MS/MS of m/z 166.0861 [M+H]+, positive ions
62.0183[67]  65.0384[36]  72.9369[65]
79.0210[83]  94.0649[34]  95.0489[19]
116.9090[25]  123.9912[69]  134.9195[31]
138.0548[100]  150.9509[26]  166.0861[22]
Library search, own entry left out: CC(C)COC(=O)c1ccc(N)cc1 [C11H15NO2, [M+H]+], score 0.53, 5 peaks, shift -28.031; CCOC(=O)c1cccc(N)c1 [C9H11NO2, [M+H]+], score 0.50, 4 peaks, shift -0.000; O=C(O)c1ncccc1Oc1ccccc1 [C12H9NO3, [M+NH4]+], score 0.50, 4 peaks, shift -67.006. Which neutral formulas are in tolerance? C9H11NO2 (-0.9 ppm), C4H12ClN5 (+4.2 ppm). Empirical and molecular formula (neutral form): C9H11NO2. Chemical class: Benzoic acids and derivatives. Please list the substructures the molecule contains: ester; aniline nitrogen; benzene ring. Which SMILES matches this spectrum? c1(N)ccc(C(=O)OCC)cc1. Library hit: benzocaine. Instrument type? Orbitrap ID-X, MSn scans merged into one pseudo-MS2. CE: merged NCE 20/30/40/60.
